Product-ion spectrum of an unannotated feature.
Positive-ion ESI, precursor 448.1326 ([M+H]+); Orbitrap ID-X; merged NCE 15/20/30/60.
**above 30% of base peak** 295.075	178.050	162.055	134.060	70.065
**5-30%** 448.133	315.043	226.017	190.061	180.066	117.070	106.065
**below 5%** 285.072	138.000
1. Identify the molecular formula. C21H22FN3O5S
2. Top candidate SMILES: Cc1ccc(NC(=O)C2CCCN2S(=O)(=O)c2cc3c(cc2C)NC(=O)CO3)cc1F
